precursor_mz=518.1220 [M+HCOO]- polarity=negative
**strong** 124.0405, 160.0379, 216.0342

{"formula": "C20H22F3N3O5S", "groups": "ester, amide, sulfonamide, benzene ring, pyrrolidine, trifluoromethyl", "name": "ETHYL 1-METHYL-4-[(2-{[3-(TRIFLUOROMETHYL)PHENYL]CARBAMOYL}PYRROLIDIN-1-YL)SULFONYL]-1H-PYRROLE-2-CARBOXYLATE", "smiles": "CCOC(=O)c1cc(S(=O)(=O)N2CCCC2C(=O)Nc2cccc(C(F)(F)F)c2)cn1C", "instrument": "Orbitrap ID-X", "collision_energy": "NCE 60%"}
